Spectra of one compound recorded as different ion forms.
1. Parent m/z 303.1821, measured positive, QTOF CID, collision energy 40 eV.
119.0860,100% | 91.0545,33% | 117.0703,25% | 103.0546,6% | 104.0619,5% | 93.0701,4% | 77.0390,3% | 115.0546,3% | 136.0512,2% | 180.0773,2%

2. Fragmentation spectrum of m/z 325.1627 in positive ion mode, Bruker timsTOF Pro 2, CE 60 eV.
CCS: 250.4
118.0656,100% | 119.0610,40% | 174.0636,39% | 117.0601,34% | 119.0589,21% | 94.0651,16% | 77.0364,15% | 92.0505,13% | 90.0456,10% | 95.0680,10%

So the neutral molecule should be 302.1748 from 303.1821 as [M+H]+, 302.1735 from 325.1627 as [M+Na]+.
{"formula": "C16H22N4O2", "fragments": "from the [M+Na]+ precursor, 174.0636 C7H9N3NaO+; 119.0610 C7H7N2+; 119.0589 C5H8N2Na+; 118.0656 C8H8N+; 90.0456 C7H6+", "smiles": "CCc1ccccc1CNC(=O)Nc1ccn(CCOC)n1"}
